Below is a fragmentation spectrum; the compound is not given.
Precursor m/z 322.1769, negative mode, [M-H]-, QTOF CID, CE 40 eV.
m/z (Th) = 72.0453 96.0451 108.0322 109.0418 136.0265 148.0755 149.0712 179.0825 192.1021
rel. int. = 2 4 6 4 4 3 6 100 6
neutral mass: 323.1845
precursor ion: C16H24N3O4-
fragments: 192.1021 C11H14NO2-; 179.0825 C9H11N2O2-; 149.0712 C8H9N2O-; 109.0418 C5H5N2O-; 96.0451 C5H6NO-
formula: C16H25N3O4
rdbe: 6
groups: amide; alcohol; piperidine
smiles: CNC(=O)CC1(O)CCCN(C(=O)c2c(C)noc2C(C)C)C1
